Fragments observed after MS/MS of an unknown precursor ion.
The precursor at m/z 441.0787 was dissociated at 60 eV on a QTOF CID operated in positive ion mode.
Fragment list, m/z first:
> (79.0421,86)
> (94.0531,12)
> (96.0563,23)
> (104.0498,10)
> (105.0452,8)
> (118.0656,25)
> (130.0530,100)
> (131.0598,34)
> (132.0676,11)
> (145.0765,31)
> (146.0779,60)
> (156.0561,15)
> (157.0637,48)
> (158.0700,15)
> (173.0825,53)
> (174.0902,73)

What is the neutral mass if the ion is [M+H]+? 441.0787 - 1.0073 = 440.0714 Da.
Elemental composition C21H17ClN4O3S (+1.0 ppm, RDBE 15), picked from 354 formulas within 10 ppm.
Given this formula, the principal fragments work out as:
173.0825 C9H9N4+, loss of C12H9ClO3S
156.0561 C9H6N3+, loss of C12H12ClNO3S
96.0563 C4H6N3+, loss of C17H12ClNO3S
79.0421 C5H5N+, loss of C16H13ClN3O3S
Each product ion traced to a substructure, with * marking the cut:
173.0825 *Nc1[nH]nc(-c2ccncc2)c1C
156.0561 *c1[nH]nc(-c2ccncc2)c1C
96.0563 *Nc1[nH]nc(*)c1C
79.0421 *c1ccncc1
It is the C21H17ClN4O3S compound drawn as O=S(=O)(Nc1[nH]nc(-c2ccncc2)c1C)c1ccc(Oc2cccc(Cl)c2)cc1.
